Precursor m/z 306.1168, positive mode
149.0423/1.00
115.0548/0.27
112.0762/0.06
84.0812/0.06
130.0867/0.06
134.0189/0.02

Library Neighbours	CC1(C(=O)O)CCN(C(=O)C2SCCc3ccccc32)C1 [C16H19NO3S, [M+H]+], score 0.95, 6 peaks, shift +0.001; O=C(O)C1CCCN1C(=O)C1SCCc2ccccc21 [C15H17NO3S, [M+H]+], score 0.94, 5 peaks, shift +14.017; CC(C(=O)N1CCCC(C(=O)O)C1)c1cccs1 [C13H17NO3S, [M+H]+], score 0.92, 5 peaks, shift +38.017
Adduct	[M+H]+
Candidate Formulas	C9H19N7OS2 (+0.9 ppm), C16H19NO3S (+3.1 ppm), C8H15F4N5O3 (-5.2 ppm), C15H22Cl2FN (-5.9 ppm), C13H15N5O4 (-9.4 ppm); 38 CHNOPSFCl formulas within 10 ppm
Formula	C16H19NO3S
Fragments	149.0423 C9H9S+; 130.0867 C6H12NO2+; 115.0548 C9H7+; 112.0762 C6H10NO+; 84.0812 C5H10N+
Smiles	O=C(O)C1CCCN(C(=O)C2SCCc3ccccc32)C1
Instrument	Bruker timsTOF Pro 2
Collision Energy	40 eV
